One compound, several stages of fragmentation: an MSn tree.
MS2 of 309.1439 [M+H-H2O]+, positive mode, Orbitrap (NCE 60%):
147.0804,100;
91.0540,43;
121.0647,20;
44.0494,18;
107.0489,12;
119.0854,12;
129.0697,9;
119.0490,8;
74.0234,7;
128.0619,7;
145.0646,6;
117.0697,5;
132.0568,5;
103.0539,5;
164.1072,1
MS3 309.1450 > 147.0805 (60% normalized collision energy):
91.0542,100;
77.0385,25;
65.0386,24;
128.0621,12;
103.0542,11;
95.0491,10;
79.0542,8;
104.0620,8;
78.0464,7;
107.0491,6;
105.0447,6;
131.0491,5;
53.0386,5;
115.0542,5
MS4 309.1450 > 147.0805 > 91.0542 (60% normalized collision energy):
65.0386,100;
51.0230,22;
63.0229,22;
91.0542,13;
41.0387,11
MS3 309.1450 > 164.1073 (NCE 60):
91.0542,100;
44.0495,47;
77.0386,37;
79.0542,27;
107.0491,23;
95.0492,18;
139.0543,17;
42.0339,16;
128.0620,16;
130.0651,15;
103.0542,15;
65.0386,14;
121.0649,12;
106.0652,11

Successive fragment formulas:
C15H21N2O5+ -(C5H10N2O4)-> C10H11O+ -(C3H4O)-> C7H7+
C15H21N2O5+ -(C5H7NO4)-> C10H14NO+
formula: C15H22N2O6
smiles: CC(NC(=O)C(N)CC(O)C(=O)O)C(O)C12CC1CC=CC2=O
